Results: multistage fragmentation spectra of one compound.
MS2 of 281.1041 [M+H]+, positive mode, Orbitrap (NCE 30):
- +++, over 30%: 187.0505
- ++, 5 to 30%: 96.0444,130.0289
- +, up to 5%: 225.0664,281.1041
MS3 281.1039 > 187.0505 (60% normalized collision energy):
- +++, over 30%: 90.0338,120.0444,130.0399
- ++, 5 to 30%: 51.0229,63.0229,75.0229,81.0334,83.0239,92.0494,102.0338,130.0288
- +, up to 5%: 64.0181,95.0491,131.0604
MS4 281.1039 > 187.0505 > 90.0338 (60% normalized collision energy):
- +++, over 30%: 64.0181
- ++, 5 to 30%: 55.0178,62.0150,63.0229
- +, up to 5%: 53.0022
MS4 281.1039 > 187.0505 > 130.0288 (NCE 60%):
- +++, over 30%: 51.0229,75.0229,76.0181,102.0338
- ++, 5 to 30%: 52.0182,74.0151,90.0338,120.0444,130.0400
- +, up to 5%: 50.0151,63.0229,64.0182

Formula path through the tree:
C15H13N4O2+ -(C5H6N2)-> C10H7N2O2+ -(C4H3NO2)-> C6H4N+
C15H13N4O2+ -(C5H6N2)-> C10H7N2O2+ -(C2H3NO)-> C8H4NO+
1. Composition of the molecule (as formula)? C15H12N4O2
2. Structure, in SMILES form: Cc1noc(-c2ccccc2C(=O)Nc2ccncc2)n1
